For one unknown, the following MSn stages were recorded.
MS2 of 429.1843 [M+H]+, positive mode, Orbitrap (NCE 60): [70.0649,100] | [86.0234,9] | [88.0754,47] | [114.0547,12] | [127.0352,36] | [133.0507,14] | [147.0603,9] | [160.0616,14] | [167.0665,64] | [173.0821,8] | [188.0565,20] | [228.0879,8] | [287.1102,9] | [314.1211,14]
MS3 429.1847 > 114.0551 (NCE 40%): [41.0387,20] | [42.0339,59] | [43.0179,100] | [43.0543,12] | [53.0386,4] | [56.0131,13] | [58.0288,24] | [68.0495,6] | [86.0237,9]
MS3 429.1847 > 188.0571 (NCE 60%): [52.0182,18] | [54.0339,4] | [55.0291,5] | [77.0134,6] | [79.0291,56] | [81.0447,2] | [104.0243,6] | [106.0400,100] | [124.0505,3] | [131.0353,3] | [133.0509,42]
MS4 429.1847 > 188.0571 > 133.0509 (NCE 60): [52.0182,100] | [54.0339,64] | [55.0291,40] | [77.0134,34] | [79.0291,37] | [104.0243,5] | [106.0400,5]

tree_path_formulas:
C21H23F2N6O2+ -(C16H15F2N5)-> C5H8NO2+
C21H23F2N6O2+ -(C13H17F2NO)-> C8H6N5O+ -(C2HNO)-> C6H5N4+
{"formula": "C21H22F2N6O2", "smiles": "C1CC(O)CN1C(=O)Nc1cnn2ccc(N3CCCC3c3cc(F)ccc3F)nc12", "name": "Larotrectinib"}
